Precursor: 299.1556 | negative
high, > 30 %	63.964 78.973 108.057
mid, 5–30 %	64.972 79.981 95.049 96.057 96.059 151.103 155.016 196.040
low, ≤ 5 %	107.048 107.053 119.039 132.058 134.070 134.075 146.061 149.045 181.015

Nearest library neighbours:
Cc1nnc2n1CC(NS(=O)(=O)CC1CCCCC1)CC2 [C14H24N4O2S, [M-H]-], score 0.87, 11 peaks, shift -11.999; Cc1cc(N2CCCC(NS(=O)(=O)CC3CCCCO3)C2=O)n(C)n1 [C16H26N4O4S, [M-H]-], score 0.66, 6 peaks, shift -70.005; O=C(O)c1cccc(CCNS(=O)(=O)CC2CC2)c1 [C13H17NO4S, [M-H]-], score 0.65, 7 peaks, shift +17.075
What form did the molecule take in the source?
[M-H]-
Possible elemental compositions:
C13H24N4O2S (+2.9 ppm), C18H21FN2O (-3.0 ppm), C10H20N8O3 (-9.9 ppm); 21 CHNOPSFCl formulas within 10 ppm
What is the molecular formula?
C13H24N4O2S
What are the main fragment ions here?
108.057 C5H6N3-, 79.981 H2NO2S-, 78.973 HNO2S-, 64.972 HO2S-, 63.964 O2S-
Compound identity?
2-ethyl-N-{3-methyl-5H,6H,7H,8H-[1,2,4]triazolo[4,3-a]pyridin-6-yl}butane-1-sulfonamide
Give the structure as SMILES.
CCC(CC)CS(=O)(=O)NC1CCc2nnc(C)n2C1
MS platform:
Bruker timsTOF Pro 2
Which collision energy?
60 eV
Collision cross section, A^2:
174.6
